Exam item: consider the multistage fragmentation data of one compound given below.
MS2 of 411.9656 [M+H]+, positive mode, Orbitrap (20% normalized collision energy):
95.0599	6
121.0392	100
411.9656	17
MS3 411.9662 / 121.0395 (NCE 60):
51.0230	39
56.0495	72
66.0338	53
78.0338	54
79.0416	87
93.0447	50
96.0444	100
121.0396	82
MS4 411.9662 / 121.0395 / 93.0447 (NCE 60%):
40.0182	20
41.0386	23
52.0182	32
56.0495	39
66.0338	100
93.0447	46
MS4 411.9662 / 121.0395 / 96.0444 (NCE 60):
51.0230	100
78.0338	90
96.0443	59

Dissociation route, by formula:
C15H16Br2N3O+, minus C9H11Br2N gives C6H5N2O+, minus CO gives C5H5N2+
1. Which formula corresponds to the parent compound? C15H15Br2N3O
2. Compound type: Benzenoids / Benzene and substituted derivatives
3. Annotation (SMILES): c1(Br)cc(C(C)C)cc(Br)c1NC(=O)Nc1cccnc1
